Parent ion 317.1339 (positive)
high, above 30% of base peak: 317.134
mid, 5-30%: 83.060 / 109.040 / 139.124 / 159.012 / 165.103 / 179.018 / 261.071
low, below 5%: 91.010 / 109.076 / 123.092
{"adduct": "[M+H]+", "candidate_formulas": "C12H15F3N6O (+2.2 ppm), C13H24Cl2F2N2 (-5.8 ppm), C11H25FN2O3S2 (-7.7 ppm), C14H18F2N2O4 (+10.0 ppm); 52 CHNOPSFCl formulas within 10 ppm", "formula": "C12H15F3N6O", "fragments": "179.018 C4H2F3N4O+; 165.103 C9H13N2O+; 159.012 C4HF2N4O+; 139.124 C8H15N2+; 83.060 C4H7N2+", "smiles": "Cn1nc(C(C)(C)C)cc1C(=O)Nc1nnc(C(F)(F)F)[nH]1", "instrument": "Bruker timsTOF Pro 2", "collision_energy": "20/40/60 eV combined", "ccs": "174.9"}
